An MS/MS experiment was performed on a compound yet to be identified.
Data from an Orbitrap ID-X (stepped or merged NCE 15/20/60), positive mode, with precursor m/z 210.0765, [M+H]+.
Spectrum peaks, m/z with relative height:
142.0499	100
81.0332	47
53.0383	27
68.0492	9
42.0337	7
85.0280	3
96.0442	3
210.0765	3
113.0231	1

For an [M+H]+ ion, the uncharged species has mass 210.0765 - 1.0073 = 209.0692 Da.
4 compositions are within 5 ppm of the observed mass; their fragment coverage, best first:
C10H11NO4 +2.0 ppm, 100%
C8H13F2NOS +3.0 ppm, 98%
C7H12FNO5 -3.5 ppm, 23%
C11H7N5 -4.4 ppm, 22%
m/z 85.0280 unexplained by C8H13F2NOS; explained by C10H11NO4 as C4H5O2+.
Selected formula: C10H11NO4 (error +2.0 ppm, RDBE 6).
Product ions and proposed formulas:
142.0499 C6H8NO3+, loss of C4H4O
96.0442 C5H6NO+, loss of C5H6O3
85.0280 C4H5O2+, loss of C6H7NO2
81.0332 C5H5O+, loss of C5H7NO3
68.0492 C4H6N+, loss of C6H6O4
53.0383 C4H5+, loss of C6H7NO4
42.0337 C2H4N+, loss of C8H8O4
Class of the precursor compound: Organoheterocyclic compounds > Pyrrolidines
Hence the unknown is O=C(O)C1CC(=O)N(Cc2ccco2)C1, corresponding to C10H11NO4.
